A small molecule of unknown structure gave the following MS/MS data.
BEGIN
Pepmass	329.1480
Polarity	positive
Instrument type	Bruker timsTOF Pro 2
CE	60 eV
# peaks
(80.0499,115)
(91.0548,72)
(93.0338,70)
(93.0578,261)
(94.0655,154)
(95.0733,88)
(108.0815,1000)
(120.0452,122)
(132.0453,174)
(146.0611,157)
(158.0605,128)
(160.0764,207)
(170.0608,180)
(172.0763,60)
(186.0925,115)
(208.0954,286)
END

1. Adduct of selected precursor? [M+H]+
2. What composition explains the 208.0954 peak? C9H13F3NO+
3. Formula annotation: C16H19F3N2O2
4. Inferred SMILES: c1(C2CCN(CC(O)CC(F)(F)F)CC2)nc2ccccc2o1
